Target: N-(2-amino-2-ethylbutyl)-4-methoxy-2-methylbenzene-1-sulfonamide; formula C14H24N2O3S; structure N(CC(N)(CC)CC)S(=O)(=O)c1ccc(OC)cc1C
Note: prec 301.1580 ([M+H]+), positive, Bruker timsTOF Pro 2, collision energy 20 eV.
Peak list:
strong (>30%): 185.0273
medium (5-30%): 121.0655 137.0603 202.0539 284.1327 301.1588
weak (<5%): 83.0863 169.0322 214.0538
